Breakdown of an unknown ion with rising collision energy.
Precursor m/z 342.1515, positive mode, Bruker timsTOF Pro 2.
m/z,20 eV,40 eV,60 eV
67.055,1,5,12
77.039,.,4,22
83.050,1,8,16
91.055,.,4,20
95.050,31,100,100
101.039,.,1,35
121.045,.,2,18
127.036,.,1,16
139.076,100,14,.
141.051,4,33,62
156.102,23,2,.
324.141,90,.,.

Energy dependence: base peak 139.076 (C8H11O2+) at low CE -> 95.050 (C6H7O+) at high CE.
Question: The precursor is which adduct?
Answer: [M+H]+
Question: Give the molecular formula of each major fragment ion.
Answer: 324.141 C17H20F2NO3+, 156.102 C8H14NO2+, 141.051 C8H7F2+, 139.076 C8H11O2+, 127.036 C7H5F2+, 121.045 C8H6F+, 101.039 C8H5+, 95.050 C6H7O+
Question: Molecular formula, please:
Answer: C17H21F2NO4
Question: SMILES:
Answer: O=C(CCc1cccc(F)c1F)NCC(C(=O)O)C1CCOCC1
